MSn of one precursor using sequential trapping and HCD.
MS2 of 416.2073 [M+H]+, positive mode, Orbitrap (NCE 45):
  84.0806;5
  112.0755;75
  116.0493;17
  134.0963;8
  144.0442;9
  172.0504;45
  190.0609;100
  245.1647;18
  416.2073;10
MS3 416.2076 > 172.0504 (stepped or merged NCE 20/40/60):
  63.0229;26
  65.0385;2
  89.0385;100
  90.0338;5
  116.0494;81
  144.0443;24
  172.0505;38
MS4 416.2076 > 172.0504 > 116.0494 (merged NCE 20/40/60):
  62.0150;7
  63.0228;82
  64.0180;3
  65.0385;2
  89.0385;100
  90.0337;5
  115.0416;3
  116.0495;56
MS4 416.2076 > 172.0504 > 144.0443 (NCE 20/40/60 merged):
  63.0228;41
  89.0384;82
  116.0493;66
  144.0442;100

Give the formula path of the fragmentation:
C24H26N5O2+ -(C15H20N2O)-> C9H6N3O+ -(CN2O)-> C8H6N+
C24H26N5O2+ -(C15H20N2O)-> C9H6N3O+ -(N2)-> C9H6NO+
Elemental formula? C24H25N5O2
2D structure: CC1Cc2ccccc2N1C(=O)C1CCN(C(=O)c2cc(-c3ccncc3)n[nH]2)CC1
Name: 2-METHYL-1-{1-[5-(PYRIDIN-4-YL)-1H-PYRAZOLE-3-CARBONYL]PIPERIDINE-4-CARBONYL}-2,3-DIHYDRO-1H-INDOLE
